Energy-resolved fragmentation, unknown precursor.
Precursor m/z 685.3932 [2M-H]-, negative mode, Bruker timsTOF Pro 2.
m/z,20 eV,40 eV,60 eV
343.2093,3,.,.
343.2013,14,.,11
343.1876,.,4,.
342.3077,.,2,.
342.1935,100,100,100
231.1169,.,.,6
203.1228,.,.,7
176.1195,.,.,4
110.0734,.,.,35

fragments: 342.1935 C18H24N5O2-; 110.0734 C5H8N3-
formula: C18H25N5O2
smiles: Cc1cc(NC(=O)CNc2ccc(C(=O)NC(C)(C)C)cc2)n(C)n1
